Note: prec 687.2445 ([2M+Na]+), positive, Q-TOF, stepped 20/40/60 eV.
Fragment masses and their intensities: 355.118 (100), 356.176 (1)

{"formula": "C19H16N4O2"}
